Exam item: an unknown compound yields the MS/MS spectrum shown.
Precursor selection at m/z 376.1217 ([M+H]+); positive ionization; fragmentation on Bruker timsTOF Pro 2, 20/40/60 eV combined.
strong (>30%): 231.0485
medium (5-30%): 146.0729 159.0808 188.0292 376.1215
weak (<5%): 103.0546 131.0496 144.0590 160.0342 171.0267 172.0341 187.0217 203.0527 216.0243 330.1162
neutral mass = 375.1140
precursor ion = C19H22NO5S+
formula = C19H21NO5S
groups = carboxylic acid, amide, methoxy, benzene ring, morpholine, thiophene
smiles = COc1ccc(-c2cc(C(=O)N3CC(C)OC(C(=O)O)C3)sc2C)cc1
